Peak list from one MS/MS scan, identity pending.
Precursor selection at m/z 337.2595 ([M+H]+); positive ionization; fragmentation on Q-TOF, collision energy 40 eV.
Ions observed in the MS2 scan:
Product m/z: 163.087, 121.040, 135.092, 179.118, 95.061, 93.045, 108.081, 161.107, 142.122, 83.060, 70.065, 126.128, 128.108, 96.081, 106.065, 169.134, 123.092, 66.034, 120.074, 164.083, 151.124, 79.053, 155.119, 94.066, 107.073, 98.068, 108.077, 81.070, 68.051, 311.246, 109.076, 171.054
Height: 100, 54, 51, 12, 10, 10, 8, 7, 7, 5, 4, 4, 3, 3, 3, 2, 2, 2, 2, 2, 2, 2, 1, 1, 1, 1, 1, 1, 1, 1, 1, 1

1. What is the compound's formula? C18H32N4O2
2. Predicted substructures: secondary amine, tertiary amine, morpholine, pyrazole
3. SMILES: Cn1cc(C2OCCCC2CNCCN2CCOCC2(C)C)cn1
